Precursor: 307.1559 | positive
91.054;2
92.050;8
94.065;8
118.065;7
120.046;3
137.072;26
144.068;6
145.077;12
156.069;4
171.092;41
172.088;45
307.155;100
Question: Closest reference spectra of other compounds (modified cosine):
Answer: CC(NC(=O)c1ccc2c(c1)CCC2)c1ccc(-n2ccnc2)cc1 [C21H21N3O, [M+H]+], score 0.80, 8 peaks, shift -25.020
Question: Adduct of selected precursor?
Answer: [M+H]+
Question: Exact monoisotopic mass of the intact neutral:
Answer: 306.1481
Question: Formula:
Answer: C18H18N4O
Question: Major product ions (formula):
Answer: 172.088 C10H10N3+, 171.092 C11H11N2+, 145.077 C9H9N2+, 137.072 C7H9N2O+, 92.050 C6H6N+
Question: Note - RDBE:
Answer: 12
Question: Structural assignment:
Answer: Cc1ccc(C(=O)NC(C)c2ccc(-n3ccnc3)cc2)cn1
Question: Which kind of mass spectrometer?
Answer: Bruker timsTOF Pro 2
Question: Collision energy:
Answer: 20/40/60 eV combined
Question: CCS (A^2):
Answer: 187.9
